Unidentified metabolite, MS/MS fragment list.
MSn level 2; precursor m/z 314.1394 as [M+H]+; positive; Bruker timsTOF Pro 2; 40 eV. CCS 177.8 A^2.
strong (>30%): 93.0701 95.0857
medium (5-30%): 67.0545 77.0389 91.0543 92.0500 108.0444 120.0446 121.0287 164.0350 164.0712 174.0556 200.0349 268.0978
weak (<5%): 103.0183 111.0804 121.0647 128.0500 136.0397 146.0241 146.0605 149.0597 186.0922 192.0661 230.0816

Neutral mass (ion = [M+H]+): 314.1394 - 1.0073 = 313.1321 Da.
There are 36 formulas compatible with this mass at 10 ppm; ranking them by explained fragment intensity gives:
C18H19NO4 +2.3 ppm, 99%
C11H16FN7O3 +7.2 ppm, 98%
C12H20N5O3P +5.6 ppm, 97%
C11H19N7O2S +0.1 ppm, 95%
C13H20ClN5O2 +5.0 ppm, 92%
The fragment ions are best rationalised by C18H19NO4 (delta +2.3 ppm, RDBE 10).
So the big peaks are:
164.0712 C9H10NO2+, loss of C9H10O2
95.0857 C7H11+, loss of C11H9NO4
93.0701 C7H9+, loss of C11H11NO4
77.0389 C6H5+, loss of C12H15NO4; phenyl
67.0545 C5H7+, loss of C13H13NO4
Note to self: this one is CCOC(=O)c1ccc(N2C(=O)C3CC=C(C)CC3C2=O)cc1, C18H19NO4.
